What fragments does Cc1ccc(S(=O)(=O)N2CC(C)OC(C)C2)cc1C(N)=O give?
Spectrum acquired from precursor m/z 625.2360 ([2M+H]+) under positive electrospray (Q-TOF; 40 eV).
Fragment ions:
97.0899	17	C6H11N+
98.0971	30	C6H12N+
114.0908	15	C6H12NO+
131.0894	12
150.0581	15	C5H12NO2S+
296.0946	100	C14H18NO4S+
